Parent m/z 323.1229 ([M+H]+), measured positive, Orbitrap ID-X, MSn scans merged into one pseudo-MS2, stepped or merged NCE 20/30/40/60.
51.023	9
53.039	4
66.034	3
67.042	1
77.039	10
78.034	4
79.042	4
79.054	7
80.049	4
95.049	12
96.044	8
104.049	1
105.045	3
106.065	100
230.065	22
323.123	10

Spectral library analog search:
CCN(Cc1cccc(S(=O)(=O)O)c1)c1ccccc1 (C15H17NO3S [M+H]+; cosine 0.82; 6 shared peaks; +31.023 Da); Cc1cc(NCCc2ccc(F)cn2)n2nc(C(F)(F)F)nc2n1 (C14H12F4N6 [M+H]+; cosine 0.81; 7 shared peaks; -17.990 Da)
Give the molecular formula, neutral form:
C14H13F3N6
Proposed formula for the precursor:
C14H14F3N6+
Which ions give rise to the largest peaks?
230.065 C8H7F3N5+, 106.065 C7H8N+, 80.049 C5H6N+, 78.034 C5H4N+, 77.039 C6H5+
The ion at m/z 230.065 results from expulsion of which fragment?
C6H7N
Resolved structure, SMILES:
CN(CCc1ccncc1)c1ccc2nnc(C(F)(F)F)n2n1
